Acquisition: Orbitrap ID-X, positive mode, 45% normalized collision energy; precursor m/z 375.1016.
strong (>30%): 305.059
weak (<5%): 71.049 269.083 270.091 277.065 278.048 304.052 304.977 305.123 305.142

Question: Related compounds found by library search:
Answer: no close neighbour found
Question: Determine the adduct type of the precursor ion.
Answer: [M+H]+
Question: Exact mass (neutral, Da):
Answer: 374.0946
Question: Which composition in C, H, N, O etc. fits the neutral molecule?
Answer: C18H16ClFN4O2
Question: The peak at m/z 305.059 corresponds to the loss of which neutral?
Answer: CH7FO2
Question: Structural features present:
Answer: aniline nitrogen; benzene ring; pyrimidine; aryl fluoride; aryl chloride
Question: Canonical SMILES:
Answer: Nc1cc2c(Nc3ccc(F)c(Cl)c3)ncnc2cc1OC1CCOC1
